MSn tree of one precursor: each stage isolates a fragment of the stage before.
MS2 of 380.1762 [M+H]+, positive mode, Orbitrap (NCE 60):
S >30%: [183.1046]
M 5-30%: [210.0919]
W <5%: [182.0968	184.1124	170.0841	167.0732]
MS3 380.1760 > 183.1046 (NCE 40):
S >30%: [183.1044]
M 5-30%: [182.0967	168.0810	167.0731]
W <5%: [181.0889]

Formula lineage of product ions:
C25H22N3O+ -(C12H9N2O)-> C13H13N+
{"formula": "C25H21N3O", "class": "Phenylpyridines", "smiles": "c1cc(-c2ccnc(C)c2)ccc1CC(=O)Nc1ccc(-c2cccnc2)cc1", "name": "Wnt-C59"}
